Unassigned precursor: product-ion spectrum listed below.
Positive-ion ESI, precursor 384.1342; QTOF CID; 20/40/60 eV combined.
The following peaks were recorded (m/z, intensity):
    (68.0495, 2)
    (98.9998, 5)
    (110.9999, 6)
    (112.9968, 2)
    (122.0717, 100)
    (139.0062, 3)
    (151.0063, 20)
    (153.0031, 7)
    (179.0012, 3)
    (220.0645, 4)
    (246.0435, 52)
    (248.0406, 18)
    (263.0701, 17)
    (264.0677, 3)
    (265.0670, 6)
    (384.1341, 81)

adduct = [M+H]+
neutral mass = 383.1261
fragments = 263.0701 C12H12ClN4O+; 246.0435 C12H9ClN3O+; 122.0717 C6H8N3+
formula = C18H18ClN7O
groups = amide, benzene ring, aryl chloride
smiles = O=C(NC1CCCn2ncnc21)c1nc(C2CC2)n(-c2ccccc2Cl)n1
